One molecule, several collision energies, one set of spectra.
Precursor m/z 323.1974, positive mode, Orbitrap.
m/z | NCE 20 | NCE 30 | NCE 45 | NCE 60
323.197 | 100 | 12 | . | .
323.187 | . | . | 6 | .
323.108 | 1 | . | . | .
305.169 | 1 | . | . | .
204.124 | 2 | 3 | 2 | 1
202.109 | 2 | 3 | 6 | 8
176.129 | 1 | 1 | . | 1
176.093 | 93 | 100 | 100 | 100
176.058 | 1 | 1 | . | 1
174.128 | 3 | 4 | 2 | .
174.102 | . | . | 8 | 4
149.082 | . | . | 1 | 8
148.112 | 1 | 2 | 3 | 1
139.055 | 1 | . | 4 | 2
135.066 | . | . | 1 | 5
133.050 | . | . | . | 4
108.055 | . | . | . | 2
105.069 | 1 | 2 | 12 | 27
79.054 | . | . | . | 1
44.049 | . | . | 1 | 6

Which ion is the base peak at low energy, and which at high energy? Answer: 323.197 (C18H23N6+) and 176.093 (C8H10N5+), respectively.
Adduct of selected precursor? [M+H]+. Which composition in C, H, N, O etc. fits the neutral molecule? C18H22N6. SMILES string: c1ccccc1CCN1CCN(c2ncnc3c2ncn3C)CC1.
